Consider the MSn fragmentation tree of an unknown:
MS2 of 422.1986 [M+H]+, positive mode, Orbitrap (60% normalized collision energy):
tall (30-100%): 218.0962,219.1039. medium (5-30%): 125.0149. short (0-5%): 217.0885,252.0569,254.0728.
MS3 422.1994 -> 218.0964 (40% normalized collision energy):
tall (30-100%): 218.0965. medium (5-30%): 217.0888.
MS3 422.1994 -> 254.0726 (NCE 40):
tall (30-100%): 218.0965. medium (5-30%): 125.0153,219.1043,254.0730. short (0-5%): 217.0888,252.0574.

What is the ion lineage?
C25H29ClN3O+ -(C9H17ClN2O)-> C16H12N+
C25H29ClN3O+ -(C9H16N2O)-> C16H13ClN+
Formula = C25H28ClN3O
Smiles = O=C(NC1CC1)C1CCN(Cc2cc3ccccc3n2Cc2cccc(Cl)c2)CC1
Name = 1-({1-[(3-CHLOROPHENYL)METHYL]-1H-INDOL-2-YL}METHYL)-N-CYCLOPROPYLPIPERIDINE-4-CARBOXAMIDE
